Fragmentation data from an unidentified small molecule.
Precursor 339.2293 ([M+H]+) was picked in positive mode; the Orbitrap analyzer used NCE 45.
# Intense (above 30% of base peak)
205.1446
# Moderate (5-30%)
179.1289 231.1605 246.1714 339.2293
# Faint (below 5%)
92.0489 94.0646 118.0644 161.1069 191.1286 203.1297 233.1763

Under [M+H]+, neutral M equals 339.2293 - 1.0073 = 338.2220 Da.
My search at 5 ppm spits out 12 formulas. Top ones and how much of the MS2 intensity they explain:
C21H29F3 -0.3 ppm, 0%
C19H26N6 +0.4 ppm, 99%
C16H35O5P -0.6 ppm, 0%
C16H27FN6O -3.0 ppm, 100%
C18H30N2O4 +4.3 ppm, 21%
Result: C19H26N6 (+0.4 ppm, RDBE 10). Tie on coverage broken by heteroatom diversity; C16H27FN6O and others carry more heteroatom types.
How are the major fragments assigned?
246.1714 C13H20N5+, loss of C6H7N
231.1605 C13H19N4+, loss of C6H8N2
205.1446 C11H17N4+, loss of C8H10N2
179.1289 C9H15N4+, loss of C10H12N2
161.1069 C10H13N2+, loss of C9H14N4
94.0646 C6H8N+, loss of C13H19N5
Each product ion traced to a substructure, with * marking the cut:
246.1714 *N1CCN(c2nc(C)cc(N3CCCC3)n2)CC1
231.1605 *CCN(CC*)c1nc(C)cc(N2CCCC2)n1
161.1069 *CCN(CC*)Cc1cccnc1
94.0646 *Cc1cccnc1
ID: Cc1cc(N2CCCC2)nc(N2CCN(Cc3cccnc3)CC2)n1  FORMULA: C19H26N6
